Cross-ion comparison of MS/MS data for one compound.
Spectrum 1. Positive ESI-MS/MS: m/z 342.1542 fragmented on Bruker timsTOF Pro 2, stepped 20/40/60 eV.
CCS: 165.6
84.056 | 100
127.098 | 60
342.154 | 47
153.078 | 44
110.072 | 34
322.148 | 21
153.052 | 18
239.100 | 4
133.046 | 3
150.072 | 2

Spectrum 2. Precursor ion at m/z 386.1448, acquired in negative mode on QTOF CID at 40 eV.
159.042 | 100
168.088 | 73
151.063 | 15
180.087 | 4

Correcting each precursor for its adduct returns 341.1469 from 342.1542 as [M+H]+; 341.1466 from 386.1448 as [M+HCOO]-.
Formula: C15H18F3N5O
Fragments: from the [M+HCOO]- precursor, 180.087 C7H10N5O-, 168.088 C6H10N5O-, 159.042 C8H6F3-, 151.063 C6H7N4O-
Smiles: CC(NC(=O)NCCc1ccc(C(F)(F)F)cc1)c1nncn1C
